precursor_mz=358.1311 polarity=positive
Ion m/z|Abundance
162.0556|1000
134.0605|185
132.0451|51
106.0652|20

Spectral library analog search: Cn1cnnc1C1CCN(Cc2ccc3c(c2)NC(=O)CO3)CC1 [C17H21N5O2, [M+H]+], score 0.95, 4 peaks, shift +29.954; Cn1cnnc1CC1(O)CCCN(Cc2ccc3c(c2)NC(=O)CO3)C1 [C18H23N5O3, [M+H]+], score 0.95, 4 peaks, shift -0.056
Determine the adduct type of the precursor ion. [M+H]+
Which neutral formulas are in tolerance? C13H21F2NO8 (+0.8 ppm), C19H20ClN3O2 (-1.6 ppm), C12H16F5N5O2 (+3.9 ppm), C14H20ClN5O4 (+9.6 ppm); 71 CHNOPSFCl formulas within 10 ppm
Neutral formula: C19H20ClN3O2
What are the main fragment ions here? 162.0556 C9H8NO2+; 134.0605 C8H8NO+; 132.0451 C8H6NO+
Double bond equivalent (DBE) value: 11
In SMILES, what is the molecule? C(c1ccc2c(c1)NC(=O)CO2)N1CCN(c2ccc(Cl)cc2)CC1
Instrument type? Bruker timsTOF Pro 2
Which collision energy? 40 eV
Collision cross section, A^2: 194.6
